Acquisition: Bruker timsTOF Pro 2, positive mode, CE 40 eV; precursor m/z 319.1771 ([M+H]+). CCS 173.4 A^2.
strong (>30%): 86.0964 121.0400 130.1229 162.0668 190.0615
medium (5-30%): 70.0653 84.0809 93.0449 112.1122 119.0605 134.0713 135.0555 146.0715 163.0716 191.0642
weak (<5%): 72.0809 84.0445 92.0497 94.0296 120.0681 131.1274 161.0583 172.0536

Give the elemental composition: C16H22N4O3
Which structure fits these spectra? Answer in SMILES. CCC1CN(C(=O)Nc2cn(C)nc2-c2ccco2)CCCO1
